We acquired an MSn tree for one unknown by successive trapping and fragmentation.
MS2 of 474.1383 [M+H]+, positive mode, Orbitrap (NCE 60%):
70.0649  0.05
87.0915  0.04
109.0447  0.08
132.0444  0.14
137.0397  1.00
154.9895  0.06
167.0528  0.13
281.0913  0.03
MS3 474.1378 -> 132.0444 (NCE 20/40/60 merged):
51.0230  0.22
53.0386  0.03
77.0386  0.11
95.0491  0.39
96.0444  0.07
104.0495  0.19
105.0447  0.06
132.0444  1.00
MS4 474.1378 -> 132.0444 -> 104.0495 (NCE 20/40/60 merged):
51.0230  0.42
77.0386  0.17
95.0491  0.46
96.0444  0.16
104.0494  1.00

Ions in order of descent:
C27H22ClFN3O2+ -(C19H16ClFN2O)-> C8H6NO+ -(CO)-> C7H6N+
1. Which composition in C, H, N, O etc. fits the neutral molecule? C27H21ClFN3O2
2. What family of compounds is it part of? Benzenoids > Benzene and substituted derivatives > Anilides
3. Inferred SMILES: Cc1ccc(F)cc1C(=O)Nc1ccc(C(=O)N2Cc3cccn3Cc3ccccc32)c(Cl)c1
4. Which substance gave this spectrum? Lixivaptan
